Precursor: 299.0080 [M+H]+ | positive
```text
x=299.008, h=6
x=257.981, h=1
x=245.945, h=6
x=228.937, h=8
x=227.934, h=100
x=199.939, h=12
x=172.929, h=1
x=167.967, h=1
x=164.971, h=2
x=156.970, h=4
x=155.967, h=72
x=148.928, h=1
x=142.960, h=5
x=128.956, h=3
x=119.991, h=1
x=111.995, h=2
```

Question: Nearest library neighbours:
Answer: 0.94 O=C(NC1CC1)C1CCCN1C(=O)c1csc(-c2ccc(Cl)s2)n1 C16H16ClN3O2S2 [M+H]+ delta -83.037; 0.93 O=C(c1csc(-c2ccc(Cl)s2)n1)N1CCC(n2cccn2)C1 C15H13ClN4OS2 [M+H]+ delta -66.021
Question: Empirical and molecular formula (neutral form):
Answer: C12H11ClN2OS2
Question: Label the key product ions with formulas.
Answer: 227.934 C8H3ClNOS2+; 199.939 C7H3ClNS2+
Question: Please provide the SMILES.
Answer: CN(C(=O)c1csc(-c2ccc(Cl)s2)n1)C1CC1
Question: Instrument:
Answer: Bruker timsTOF Pro 2
Question: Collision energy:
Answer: 20/40/60 eV combined
Question: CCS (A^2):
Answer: 162.4
